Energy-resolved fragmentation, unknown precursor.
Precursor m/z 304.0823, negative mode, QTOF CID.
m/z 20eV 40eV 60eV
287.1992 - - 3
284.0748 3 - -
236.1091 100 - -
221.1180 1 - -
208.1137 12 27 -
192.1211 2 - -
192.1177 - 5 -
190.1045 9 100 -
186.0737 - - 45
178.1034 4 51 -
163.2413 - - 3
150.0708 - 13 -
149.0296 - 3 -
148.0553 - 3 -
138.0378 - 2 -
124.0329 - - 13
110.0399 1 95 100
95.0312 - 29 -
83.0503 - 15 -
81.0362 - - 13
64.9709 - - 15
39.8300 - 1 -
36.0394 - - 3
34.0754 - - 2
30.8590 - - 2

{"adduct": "[M-H]-", "fragments": "83.0503 C5H7O-, 64.9709 HO2S-", "formula": "C13H17F2NO3S", "smiles": "O=S(=O)(Cc1c(F)cccc1F)NCC1(CCO)CC1", "name": "1-(2,6-difluorophenyl)-N-{[1-(2-hydroxyethyl)cyclopropyl]methyl}methanesulfonamide"}
